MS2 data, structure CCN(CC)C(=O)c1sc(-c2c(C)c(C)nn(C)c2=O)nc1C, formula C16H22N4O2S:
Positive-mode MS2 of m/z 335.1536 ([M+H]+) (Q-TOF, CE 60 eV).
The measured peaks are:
70.9955 [12]
72.0447 [6]
135.0560 [6]
136.0636 [3]
164.0827 [100]
165.0491 [2]
190.0976 [4]
207.0585 [2]
234.0693 [9]
236.0851 [2]
